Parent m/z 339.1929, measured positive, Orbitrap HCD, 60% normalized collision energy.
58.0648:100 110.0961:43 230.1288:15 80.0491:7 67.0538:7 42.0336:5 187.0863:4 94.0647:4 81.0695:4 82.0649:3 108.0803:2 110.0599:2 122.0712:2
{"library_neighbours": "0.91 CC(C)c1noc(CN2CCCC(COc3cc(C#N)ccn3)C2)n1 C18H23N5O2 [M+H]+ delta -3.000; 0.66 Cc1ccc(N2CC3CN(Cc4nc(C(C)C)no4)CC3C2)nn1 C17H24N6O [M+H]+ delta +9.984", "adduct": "[M+H]+", "formula": "C18H22N6O", "precursor_ion": "C18H23N6O+", "fragments": "230.1288 C13H16N3O+, 110.0961 C7H12N+, 58.0648 C3H8N+", "smiles": "N#Cc1ccnc(OCC2CCCN(Cc3nnc4n3CCC4)C2)c1"}
